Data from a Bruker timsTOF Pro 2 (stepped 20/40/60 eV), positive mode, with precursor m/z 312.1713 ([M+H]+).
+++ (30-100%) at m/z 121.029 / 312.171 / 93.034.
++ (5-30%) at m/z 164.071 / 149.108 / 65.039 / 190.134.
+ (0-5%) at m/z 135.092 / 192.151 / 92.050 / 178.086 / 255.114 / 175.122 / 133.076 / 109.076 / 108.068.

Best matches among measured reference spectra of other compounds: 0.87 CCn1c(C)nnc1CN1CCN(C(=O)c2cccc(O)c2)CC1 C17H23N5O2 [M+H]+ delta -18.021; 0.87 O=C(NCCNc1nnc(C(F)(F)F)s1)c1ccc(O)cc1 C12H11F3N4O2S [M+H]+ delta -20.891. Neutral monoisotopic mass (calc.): 311.1634. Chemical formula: C18H21N3O2. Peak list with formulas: 190.134 C11H16N3+, 164.071 C9H10NO2+, 149.108 C9H13N2+, 135.092 C8H11N2+, 121.029 C7H5O2+, 93.034 C6H5O+, 65.039 C5H5+. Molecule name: 3-[2-methyl-4-(6-methylpyridin-2-yl)piperazine-1-carbonyl]phenol. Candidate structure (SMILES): Cc1cccc(N2CCN(C(=O)c3cccc(O)c3)C(C)C2)n1.
